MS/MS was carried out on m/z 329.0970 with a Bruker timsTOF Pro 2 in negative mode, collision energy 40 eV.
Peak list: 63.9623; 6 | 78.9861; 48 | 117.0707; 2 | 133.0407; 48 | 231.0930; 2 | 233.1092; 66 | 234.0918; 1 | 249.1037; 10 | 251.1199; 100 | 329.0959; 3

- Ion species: [M-H]-
- MONOISOTOPIC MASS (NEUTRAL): 330.1038
- Formula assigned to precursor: C17H17N2O3S-
- For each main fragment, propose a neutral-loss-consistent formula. 251.1199 C16H15N2O-, 233.1092 C16H13N2-, 133.0407 C7H5N2O-
- Which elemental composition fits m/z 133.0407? C7H5N2O-
- Loss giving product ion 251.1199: CH2O2S
- what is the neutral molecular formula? C17H18N2O3S
- Rings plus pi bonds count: 10
- Functional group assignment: amide; aniline nitrogen; sulfonamide; benzene ring
- Give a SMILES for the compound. CS(=O)(=O)Nc1ccccc1NC(=O)c1cccc2c1CCC2
